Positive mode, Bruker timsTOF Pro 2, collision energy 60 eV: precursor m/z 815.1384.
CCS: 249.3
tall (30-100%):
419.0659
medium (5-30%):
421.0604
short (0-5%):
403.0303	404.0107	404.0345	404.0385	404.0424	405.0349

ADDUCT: [2M+Na]+
FORMULA: C18H15F3N2O3S
